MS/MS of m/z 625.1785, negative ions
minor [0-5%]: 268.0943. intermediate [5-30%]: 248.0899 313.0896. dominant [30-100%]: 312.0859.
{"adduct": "[2M-H]-", "neutral_mass": "313.0926", "formula": "C15H14F3NO3", "precursor_ion": "C30H27F6N2O6-", "smiles": "O=C(C1Cc2ccccc21)N1CCC(C(=O)O)(C(F)(F)F)C1", "instrument": "Bruker timsTOF Pro 2", "collision_energy": "20 eV", "ccs": "222.5"}
